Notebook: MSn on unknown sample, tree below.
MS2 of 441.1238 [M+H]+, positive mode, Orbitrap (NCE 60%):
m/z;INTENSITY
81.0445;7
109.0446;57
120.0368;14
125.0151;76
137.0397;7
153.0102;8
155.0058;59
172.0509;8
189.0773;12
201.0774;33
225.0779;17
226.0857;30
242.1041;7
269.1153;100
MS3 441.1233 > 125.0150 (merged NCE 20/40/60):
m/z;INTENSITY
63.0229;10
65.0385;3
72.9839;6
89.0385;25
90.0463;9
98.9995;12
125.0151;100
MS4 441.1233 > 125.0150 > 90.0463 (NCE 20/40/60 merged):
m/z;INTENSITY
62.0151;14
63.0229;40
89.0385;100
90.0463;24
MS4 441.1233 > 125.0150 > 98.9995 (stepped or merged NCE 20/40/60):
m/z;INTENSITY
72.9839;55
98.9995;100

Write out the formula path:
C21H19ClFN6O2+ -(C14H13FN6O2)-> C7H6Cl+ -(Cl)-> C7H6+
C21H19ClFN6O2+ -(C14H13FN6O2)-> C7H6Cl+ -(C2H2)-> C5H4Cl+
Based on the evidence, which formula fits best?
C21H18ClFN6O2
Best-matching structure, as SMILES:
Cn1nccc1Nc1nccc(-c2ccn(C(CO)c3ccc(Cl)c(F)c3)c(=O)c2)n1
Any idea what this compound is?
Ravoxertinib
